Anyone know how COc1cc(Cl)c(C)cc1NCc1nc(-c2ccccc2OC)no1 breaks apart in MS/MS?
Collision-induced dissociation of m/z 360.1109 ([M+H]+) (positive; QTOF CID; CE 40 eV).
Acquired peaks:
mass Relative assignment
107.0498 6 C7H7O+
120.0451 8 C7H6NO+
121.0893 11 C8H11N+
122.0609 6 C7H8NO+
131.0738 13 C9H9N+
134.0479 3
134.0609 11 C8H8NO+
139.0318 3 C8H8Cl+
141.0344 6
149.0714 5 C8H9N2O+
151.0875 3
155.0266 4 C8H8ClO+
168.0218 29 C8H7ClNO+
169.0297 100
170.0261 19 C10H4NO2+
182.0371 4 C9H9ClNO+
184.0532 81 C9H11ClNO+
